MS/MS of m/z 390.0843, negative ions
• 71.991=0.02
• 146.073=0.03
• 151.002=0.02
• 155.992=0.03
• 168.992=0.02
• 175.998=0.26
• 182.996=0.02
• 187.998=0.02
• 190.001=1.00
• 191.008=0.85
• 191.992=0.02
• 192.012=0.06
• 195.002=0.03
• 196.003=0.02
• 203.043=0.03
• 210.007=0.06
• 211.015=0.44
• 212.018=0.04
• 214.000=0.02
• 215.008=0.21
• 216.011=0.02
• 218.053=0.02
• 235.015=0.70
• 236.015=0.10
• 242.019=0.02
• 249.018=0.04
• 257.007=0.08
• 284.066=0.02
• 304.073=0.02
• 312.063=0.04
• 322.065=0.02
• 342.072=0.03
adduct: [M-H]-
neutral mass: 391.0915
formula: C17H15F2N5O2S
smiles: CC1(Cn2cc(C(=O)Nc3nc(-c4cc(F)ccc4F)cs3)nn2)COC1
name: N-[4-(2,5-difluorophenyl)-1,3-thiazol-2-yl]-1-[(3-methyloxetan-3-yl)methyl]-1H-1,2,3-triazole-4-carboxamide
instrument: Bruker timsTOF Pro 2
collision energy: 40 eV
ccs: 199.2
